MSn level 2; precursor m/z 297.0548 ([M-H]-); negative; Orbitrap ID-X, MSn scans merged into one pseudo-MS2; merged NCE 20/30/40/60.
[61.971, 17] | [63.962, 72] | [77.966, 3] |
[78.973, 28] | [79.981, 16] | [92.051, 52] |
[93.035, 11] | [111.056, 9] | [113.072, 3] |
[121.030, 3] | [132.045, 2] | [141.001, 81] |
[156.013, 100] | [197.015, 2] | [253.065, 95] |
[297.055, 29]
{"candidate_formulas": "C12H14N2O5S (-0.9 ppm), C11H20FO2PS2 (-1.9 ppm), C12H20ClFOS2 (-2.5 ppm); 29 CHNOPSFCl formulas within 5 ppm", "formula": "C12H14N2O5S", "fragments": "253.065 C11H13N2O3S-, 156.013 C6H6NO2S-, 141.001 C6H5O2S-, 78.973 HNO2S-, 63.962 O2S-", "smiles": "O=C(CNS(=O)(=O)c1ccc(C(=O)O)cc1)NC1CC1"}
